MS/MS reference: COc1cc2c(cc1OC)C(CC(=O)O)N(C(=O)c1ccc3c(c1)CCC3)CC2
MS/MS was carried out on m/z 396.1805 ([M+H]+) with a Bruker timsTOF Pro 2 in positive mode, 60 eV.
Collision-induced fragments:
intense, over 30%:
145.066 [C10H9O+], 117.071 [C9H9+], 115.055 [C9H7+]
moderate, 5 to 30%:
91.055 [C7H7+]
